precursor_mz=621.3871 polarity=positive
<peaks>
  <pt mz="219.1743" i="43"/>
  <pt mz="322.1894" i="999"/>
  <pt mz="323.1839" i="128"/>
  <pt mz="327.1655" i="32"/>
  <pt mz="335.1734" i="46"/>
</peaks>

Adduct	[2M+Na]+
Neutral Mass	299.1998
Formula	C18H25N3O
Name	2-{[1-(4-cyanophenyl)ethyl](ethyl)amino}-N-cyclopentylacetamide
Smiles	CCN(CC(=O)NC1CCCC1)C(C)c1ccc(C#N)cc1
Instrument	Bruker timsTOF Pro 2
Collision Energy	40 eV
Ccs	248.7
